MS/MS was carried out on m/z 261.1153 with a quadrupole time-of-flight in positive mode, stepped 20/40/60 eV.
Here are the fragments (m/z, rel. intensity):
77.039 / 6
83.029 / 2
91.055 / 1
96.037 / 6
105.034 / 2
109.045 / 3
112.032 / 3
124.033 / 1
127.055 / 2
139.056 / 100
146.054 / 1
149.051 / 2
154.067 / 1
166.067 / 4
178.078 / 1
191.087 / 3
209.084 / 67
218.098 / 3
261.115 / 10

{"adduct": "[M+H]+", "precursor_ion": "C13H14FN4O+", "formula": "C13H13FN4O", "groups": "methoxy, benzene ring, aryl fluoride, alkyne", "smiles": "CC#CCn1nnnc1Cc1ccc(OC)c(F)c1"}
